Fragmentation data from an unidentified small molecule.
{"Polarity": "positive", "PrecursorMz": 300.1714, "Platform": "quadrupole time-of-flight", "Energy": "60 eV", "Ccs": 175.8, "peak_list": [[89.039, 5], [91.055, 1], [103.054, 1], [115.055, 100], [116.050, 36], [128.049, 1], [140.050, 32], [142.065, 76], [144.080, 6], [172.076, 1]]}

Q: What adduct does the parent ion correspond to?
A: [M+H]+
Q: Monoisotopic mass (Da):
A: 299.1634
Q: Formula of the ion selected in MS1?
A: C17H22N3O2+
Q: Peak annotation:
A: 144.080 C10H10N+, 142.065 C10H8N+, 140.050 C10H6N+, 116.050 C8H6N+
Q: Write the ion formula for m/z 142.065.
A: C10H8N+
Q: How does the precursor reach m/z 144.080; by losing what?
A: C7H12N2O2
Q: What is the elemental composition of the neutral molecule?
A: C17H21N3O2
Q: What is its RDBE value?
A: 9
Q: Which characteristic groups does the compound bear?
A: lactam; methoxy; secondary amine; benzene ring; pyridine
Q: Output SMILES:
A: COc1nc2ccccc2cc1CNCC1CCCNC1=O
